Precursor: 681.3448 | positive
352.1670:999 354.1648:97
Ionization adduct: [2M+Na]+
Provide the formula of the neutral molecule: C15H27N3O3S
Which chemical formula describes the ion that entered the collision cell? C30H54N6NaO6S2+
Instrument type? Bruker timsTOF Pro 2
Collision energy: 40 eV
CCS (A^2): 267.4
